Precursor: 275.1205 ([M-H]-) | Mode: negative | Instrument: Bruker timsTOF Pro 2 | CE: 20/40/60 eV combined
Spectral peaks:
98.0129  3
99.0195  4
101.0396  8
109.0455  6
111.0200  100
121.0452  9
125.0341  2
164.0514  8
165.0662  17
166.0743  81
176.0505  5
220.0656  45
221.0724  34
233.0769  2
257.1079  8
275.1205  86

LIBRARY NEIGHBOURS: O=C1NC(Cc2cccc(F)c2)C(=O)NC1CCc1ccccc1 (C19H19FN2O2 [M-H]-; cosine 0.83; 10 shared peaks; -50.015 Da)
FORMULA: C15H17FN2O2
FRAGMENTS: 220.0656 C11H9FN2O2-, 166.0743 C8H10N2O2-, 111.0200 C4H3N2O2-
SMILES: C=CCCC1NC(=O)C(Cc2cccc(F)c2)NC1=O
NAME: 3-(but-3-en-1-yl)-6-[(3-fluorophenyl)methyl]piperazine-2,5-dione
